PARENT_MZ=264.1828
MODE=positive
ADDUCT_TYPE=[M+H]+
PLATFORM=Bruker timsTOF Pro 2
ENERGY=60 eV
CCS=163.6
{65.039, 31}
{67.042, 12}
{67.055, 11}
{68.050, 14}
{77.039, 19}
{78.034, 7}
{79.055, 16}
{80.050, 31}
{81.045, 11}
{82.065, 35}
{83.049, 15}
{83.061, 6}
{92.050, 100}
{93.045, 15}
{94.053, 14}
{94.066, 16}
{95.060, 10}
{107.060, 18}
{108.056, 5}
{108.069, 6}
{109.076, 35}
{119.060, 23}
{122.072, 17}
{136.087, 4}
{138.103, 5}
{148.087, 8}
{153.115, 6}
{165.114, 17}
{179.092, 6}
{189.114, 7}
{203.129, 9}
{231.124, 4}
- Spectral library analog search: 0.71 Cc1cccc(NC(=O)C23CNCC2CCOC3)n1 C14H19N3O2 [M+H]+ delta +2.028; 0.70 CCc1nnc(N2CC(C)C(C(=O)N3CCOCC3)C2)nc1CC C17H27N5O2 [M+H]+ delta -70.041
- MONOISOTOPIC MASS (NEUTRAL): 263.1746
- What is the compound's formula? C13H21N5O
- What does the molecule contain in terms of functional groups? amide, pyrrolidine
- Identify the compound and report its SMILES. CCc1nnc(N2CC(C)C(C(N)=O)C2)nc1CC
- Name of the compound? (3S,4S)-1-(5,6-diethyl-1,2,4-triazin-3-yl)-4-methylpyrrolidine-3-carboxamide
